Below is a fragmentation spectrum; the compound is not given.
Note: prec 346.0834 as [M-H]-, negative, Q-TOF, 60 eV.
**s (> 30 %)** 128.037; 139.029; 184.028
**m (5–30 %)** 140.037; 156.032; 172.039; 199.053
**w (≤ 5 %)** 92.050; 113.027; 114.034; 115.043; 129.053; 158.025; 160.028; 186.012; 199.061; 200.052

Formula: C19H13N3O4
Smiles: CN1C(=O)c2ccc(NC(=O)c3cc(-c4ccccc4)no3)cc2C1=O
Name: N-(2-methyl-1,3-dioxo-2,3-dihydro-1H-isoindol-5-yl)-3-phenyl-1,2-oxazole-5-carboxamide
